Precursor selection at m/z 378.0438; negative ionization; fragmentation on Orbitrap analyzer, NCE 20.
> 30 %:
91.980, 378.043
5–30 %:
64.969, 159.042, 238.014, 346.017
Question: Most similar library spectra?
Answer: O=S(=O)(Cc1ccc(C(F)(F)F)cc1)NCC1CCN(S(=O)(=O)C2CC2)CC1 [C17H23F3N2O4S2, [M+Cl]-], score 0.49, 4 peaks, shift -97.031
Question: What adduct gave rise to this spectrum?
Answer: [M-H]-
Question: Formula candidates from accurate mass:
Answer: C17H15Cl2F4N (-1.8 ppm), C21H14FNOS2 (+2.6 ppm), C15H16F3NO3S2 (-3.4 ppm), C12H13Cl2F2N7O (-4.2 ppm); 80 CHNOPSFCl formulas within 5 ppm
Question: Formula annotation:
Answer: C15H16F3NO3S2
Question: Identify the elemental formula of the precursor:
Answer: C15H15F3NO3S2-
Question: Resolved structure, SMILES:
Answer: c1(CS(=O)(=O)NCC(OC)c2ccsc2)ccc(C(F)(F)F)cc1
